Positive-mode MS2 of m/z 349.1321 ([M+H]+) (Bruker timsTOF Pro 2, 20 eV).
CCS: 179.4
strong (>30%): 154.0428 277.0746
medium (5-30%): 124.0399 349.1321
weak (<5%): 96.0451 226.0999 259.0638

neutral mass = 348.1241
precursor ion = C18H22ClN2O3+
formula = C18H21ClN2O3
rdbe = 9
name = 1-[2-(2-chlorophenyl)-5,5-dimethylmorpholin-4-yl]-2-(5-methyl-1,2-oxazol-3-yl)ethan-1-one
smiles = Cc1cc(CC(=O)N2CC(c3ccccc3Cl)OCC2(C)C)no1
